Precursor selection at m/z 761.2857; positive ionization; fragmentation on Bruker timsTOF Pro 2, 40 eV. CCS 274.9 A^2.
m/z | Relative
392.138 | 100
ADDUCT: [2M+Na]+
FORMULA: C23H19N3O2
